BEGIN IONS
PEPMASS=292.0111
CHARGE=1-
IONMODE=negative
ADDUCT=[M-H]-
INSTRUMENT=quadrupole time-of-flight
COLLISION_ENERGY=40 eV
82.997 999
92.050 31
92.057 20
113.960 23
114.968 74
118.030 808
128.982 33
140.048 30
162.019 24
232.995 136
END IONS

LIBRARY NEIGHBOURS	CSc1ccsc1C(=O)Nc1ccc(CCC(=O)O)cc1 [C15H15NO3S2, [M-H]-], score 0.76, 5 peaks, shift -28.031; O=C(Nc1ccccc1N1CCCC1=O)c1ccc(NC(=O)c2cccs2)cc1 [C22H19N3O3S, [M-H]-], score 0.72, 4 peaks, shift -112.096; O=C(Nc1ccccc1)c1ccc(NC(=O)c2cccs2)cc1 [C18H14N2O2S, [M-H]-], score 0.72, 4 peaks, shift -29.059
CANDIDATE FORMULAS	C13H11NO3S2 (+1.2 ppm), C10H7ClF3N3O2 (+1.7 ppm), C7H17Cl2N3OS2 (-2.2 ppm), C9H10F2N3O2PS (-5.3 ppm), C11H10F3NOS2 (+9.5 ppm); 55 CHNOPSFCl formulas within 10 ppm
FORMULA	C13H11NO3S2
SMILES	CSc1ccsc1C(=O)Nc1ccc(C(=O)O)cc1
